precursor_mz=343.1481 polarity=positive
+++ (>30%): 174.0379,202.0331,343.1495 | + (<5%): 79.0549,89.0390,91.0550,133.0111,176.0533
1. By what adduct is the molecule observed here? [M+H]+
2. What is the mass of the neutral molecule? 342.1402
3. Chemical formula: C19H22N2O2S
4. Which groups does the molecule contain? amide; alcohol; benzene ring; piperidine; thiazole
5. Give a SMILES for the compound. Cc1nc(-c2ccc(C(=O)N3CC4CCC3C(CO)C4)cc2)cs1
6. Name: {2-[4-(2-methyl-1,3-thiazol-4-yl)benzoyl]-2-azabicyclo[2.2.2]octan-6-yl}methanol
7. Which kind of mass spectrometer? Bruker timsTOF Pro 2
8. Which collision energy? stepped 20/40/60 eV
9. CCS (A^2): 186.3
